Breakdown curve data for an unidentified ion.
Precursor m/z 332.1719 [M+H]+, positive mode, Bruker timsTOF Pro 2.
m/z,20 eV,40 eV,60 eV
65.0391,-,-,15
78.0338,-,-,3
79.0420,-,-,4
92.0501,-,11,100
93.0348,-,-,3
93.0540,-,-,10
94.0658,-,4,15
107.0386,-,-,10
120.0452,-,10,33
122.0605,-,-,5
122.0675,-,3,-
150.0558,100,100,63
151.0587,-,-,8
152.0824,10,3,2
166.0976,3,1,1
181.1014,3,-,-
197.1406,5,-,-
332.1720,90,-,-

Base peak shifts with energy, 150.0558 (C8H8NO2+) first, then 92.0501 (C6H6N+) at the top of the ramp.
Chemical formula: C16H21N5O3. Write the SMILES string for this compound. COc1nc(C)ccc1C(=O)N(C)CC1OCCC1c1ncn[nH]1.
